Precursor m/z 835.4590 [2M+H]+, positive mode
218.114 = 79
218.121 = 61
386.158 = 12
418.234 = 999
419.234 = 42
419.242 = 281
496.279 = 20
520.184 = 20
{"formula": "C22H31N3O5", "fragments": "418.234 C22H32N3O5+", "groups": "carboxylic acid; amide; lactam; benzene ring", "smiles": "Cc1ccc(C(=O)NC(C(=O)NC2CCN(C(C(=O)O)C(C)C)C2=O)C(C)C)cc1", "name": "3-methyl-2-(3-{3-methyl-2-[(4-methylphenyl)formamido]butanamido}-2-oxopyrrolidin-1-yl)butanoic acid", "instrument": "Bruker timsTOF Pro 2", "collision_energy": "20 eV", "ccs": "282.2"}
